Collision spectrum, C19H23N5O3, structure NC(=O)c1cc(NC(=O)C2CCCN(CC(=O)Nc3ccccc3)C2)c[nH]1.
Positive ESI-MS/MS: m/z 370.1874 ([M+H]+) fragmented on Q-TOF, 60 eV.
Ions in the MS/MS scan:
ProductMz:
81.0335 84.0806 96.0811 106.0651 107.0243 109.0395 112.0760 121.0400 124.0759 135.0186 189.0663 232.1086
INTENSITY:
226 282 322 160 127 75 215 999 723 80 581 604
annotation:
[C5H5O+] [C5H10N+] [C6H10N+] [C7H8N+] [C5H3N2O+] [C5H5N2O+] [C6H10NO+] [C6H5N2O+] [C7H10NO+] [C6H3N2O2+] [C10H9N2O2+] [C12H14N3O2+]
Collision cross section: 200.8
